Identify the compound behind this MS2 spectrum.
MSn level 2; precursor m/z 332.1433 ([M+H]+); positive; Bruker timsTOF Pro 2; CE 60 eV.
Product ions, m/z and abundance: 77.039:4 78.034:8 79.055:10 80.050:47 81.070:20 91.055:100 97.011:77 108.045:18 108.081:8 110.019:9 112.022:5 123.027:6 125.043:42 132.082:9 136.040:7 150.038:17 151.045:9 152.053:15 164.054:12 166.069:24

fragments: 166.069 C9H12NS+; 152.053 C8H10NS+; 150.038 C8H8NS+; 125.043 C7H9S+; 108.045 C6H6NO+; 97.011 C5H5S+; 81.070 C6H9+; 80.050 C5H6N+
formula: C17H21N3O2S
rdbe: 9
groups: amide, pyridine, thiazole
smiles: Cc1nc2c(s1)CCCC2CN(C)C(=O)c1ccn(C)c(=O)c1
